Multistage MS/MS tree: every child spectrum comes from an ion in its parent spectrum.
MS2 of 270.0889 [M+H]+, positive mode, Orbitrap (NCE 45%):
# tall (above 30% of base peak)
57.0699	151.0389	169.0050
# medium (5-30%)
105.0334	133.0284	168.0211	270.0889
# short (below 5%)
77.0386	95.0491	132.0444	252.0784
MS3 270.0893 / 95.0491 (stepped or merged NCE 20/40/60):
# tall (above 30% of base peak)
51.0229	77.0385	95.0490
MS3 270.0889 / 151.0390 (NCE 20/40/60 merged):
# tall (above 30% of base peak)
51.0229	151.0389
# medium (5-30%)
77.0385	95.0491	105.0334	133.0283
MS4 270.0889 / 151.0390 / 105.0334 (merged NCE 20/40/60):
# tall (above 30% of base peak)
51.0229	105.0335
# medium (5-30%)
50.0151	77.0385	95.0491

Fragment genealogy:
C13H17ClNO3+, minus C7H10ClNO2 gives C6H7O+
Q: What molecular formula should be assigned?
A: C13H16ClNO3
Q: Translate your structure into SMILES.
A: O=C(O)c1cc(CNC(=O)C(C)(C)C)ccc1Cl
Q: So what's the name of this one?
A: 2-chloro-5-[(2,2-dimethylpropanamido)methyl]benzoic acid
